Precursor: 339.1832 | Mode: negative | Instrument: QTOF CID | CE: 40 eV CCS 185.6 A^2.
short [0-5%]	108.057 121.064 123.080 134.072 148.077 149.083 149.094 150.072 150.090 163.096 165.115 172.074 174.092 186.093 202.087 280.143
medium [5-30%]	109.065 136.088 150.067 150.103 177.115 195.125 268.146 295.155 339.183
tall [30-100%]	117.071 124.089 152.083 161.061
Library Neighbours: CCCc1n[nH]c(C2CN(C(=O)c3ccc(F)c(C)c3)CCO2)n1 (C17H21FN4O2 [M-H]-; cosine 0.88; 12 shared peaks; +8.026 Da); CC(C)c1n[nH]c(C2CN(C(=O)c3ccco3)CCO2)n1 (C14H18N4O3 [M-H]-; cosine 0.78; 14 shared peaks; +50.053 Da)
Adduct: [M-H]-
Candidate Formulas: C14H27F3N4S (-1.1 ppm), C19H24N4O2 (+1.6 ppm), C17H34Cl2O2 (-9.1 ppm); 38 CHNOPSFCl formulas within 10 ppm
Formula: C19H24N4O2
Precursor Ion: C19H23N4O2-
Smiles: C1CN(C(=O)c2ccc3c(c2)CCC3)CC(c2nc(C(C)C)n[nH]2)O1
